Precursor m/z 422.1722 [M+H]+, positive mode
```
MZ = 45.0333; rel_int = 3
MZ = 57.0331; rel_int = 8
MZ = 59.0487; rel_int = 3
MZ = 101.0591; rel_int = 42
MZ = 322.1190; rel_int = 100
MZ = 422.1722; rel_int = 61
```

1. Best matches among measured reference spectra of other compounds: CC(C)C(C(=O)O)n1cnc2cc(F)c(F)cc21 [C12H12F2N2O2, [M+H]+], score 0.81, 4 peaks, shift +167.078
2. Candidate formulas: C24H19N7O (-0.4 ppm), C16H28F5N3S2 (+1.1 ppm), C23H23N3O5 (+2.7 ppm); 74 CHNOPSFCl formulas within 5 ppm
3. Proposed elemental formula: C23H23N3O5
4. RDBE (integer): 14
5. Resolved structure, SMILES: O=c1nc(OCC2COCCO2)cc2n1CCc1cc(OCc3ccccn3)ccc1-2
6. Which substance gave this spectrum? GPR84 antagonist 8
7. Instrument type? Orbitrap ID-X
8. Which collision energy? 20% (normalized)
